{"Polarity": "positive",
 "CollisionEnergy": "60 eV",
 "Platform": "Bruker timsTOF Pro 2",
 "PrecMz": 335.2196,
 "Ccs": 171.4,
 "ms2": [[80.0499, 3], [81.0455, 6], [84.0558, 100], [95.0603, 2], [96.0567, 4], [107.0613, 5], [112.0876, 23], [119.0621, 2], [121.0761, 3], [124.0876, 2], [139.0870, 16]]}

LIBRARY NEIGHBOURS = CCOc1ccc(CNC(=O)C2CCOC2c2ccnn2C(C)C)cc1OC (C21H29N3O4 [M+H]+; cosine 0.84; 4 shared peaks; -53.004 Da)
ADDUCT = [M+H]+
FORMULA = C16H26N6O2
SMILES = CCn1nnc(C)c1CNC1CCOC1c1cnn(CCOC)c1
